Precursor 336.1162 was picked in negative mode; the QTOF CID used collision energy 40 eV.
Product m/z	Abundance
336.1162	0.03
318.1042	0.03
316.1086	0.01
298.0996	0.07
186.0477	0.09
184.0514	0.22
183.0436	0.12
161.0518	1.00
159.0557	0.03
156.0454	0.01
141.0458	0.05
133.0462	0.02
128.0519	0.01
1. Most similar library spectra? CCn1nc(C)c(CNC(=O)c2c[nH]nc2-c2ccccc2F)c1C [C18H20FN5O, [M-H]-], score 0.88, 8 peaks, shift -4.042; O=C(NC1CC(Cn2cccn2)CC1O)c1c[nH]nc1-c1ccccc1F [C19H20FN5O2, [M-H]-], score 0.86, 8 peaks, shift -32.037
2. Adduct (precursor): [M-H]-
3. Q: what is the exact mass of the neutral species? 337.1227
4. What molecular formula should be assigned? C19H16FN3O2
5. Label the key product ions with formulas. 318.1042 C19H13FN3O-, 186.0477 C10H5FN3-, 184.0514 C10H6N3O-, 161.0518 C9H6FN2-, 141.0458 C9H5N2-
6. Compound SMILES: O=C(NC1c2ccccc2CC1O)c1c[nH]nc1-c1ccccc1F
